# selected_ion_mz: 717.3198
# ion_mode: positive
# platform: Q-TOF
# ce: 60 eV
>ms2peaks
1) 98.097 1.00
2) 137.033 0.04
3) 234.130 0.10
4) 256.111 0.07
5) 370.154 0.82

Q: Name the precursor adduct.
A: [2M+Na]+
Q: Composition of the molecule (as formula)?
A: C18H22FN3O3
Q: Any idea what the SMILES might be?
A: COCc1nc(C2CCCCCN2C(=O)Cc2ccccc2F)no1
Q: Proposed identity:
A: 2-(2-fluorophenyl)-1-{2-[5-(methoxymethyl)-1,2,4-oxadiazol-3-yl]azepan-1-yl}ethan-1-one
